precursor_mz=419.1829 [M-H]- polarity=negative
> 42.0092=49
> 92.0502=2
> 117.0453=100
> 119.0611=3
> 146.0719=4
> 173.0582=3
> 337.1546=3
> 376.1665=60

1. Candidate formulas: C22H24N6O3 (-1.9 ppm), C11H26F2N8O7 (+2.2 ppm), C17H32F3O6P (+3.1 ppm); 75 CHNOPSFCl formulas within 5 ppm
2. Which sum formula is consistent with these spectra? C22H24N6O3
3. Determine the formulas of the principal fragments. 119.0611 C7H7N2-
4. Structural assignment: C(=O)(NCc1nnnn1-c1ccccc1)C1CCC(=O)N(C)C1c1ccc(OC)cc1
5. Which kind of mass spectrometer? Orbitrap ID-X
6. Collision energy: 30% (normalized)
